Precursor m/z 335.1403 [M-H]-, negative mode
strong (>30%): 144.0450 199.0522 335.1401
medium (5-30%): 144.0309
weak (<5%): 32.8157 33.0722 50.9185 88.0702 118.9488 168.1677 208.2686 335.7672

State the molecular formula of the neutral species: C20H20N2O3. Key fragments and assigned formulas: 199.0522 C11H7N2O2-; 144.0450 C9H6NO-. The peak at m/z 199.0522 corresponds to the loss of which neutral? C9H12O. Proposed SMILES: COc1cc(CCNC(=O)c2c[nH]c(=O)c3ccccc23)ccc1C. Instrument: Bruker timsTOF Pro 2. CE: stepped 20/40/60 eV. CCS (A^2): 190.1.
